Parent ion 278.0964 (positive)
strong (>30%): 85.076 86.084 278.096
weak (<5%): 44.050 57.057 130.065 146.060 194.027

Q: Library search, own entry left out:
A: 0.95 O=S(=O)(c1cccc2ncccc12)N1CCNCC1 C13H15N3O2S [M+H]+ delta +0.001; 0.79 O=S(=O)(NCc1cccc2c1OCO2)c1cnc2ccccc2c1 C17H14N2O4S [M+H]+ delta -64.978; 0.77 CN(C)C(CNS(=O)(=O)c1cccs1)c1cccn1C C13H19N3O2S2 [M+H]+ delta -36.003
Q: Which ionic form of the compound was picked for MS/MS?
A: [M+H]+
Q: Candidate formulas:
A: C7H14F3N3O5 (+2.1 ppm), C13H15N3O2S (+2.3 ppm), C12H17ClFNO3 (+3.7 ppm), C10H19ClF3NS (+4.5 ppm); 17 CHNOPSFCl formulas within 5 ppm
Q: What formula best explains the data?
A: C13H15N3O2S
Q: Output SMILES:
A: O=S(=O)(c1cccc2cnccc12)N1CCNCC1
Q: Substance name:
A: C-1
Q: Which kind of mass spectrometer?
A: Orbitrap ID-X
Q: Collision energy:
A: NCE 20
